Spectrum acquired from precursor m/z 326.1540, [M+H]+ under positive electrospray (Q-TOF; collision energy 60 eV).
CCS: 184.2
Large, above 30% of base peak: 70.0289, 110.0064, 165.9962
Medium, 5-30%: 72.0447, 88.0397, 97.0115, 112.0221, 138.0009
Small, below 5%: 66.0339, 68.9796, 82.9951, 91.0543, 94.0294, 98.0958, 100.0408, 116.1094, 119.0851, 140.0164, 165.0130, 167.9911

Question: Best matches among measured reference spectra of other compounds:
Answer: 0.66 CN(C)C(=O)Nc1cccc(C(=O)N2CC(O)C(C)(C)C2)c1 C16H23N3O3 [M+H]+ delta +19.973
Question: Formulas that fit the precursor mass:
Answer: C13H17F2N7O (+1.4 ppm), C15H23N3O3S (+2.2 ppm), C13H25FNO5P (+4.0 ppm); 36 CHNOPSFCl formulas within 10 ppm
Question: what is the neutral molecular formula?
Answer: C15H23N3O3S
Question: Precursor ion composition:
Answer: C15H24N3O3S+
Question: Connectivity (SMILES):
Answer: CCNC(=O)c1cc(NC(=O)N2CCOCC2CC)c(C)s1
